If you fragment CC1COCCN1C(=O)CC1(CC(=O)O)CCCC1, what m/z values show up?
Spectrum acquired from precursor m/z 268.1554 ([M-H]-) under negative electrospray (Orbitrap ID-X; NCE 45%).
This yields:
large [over 30%]	59.013 [C2H3O2-], 123.081 [C8H11O-], 141.091 [C8H13O2-]
medium [5 to 30%]	41.003 [C2HO-], 57.034 [C3H5O-], 100.076 [C5H10NO-], 142.087 [C7H12NO2-], 268.155 [C14H22NO4-]
small [up to 5%]	167.071 [C9H11O3-]
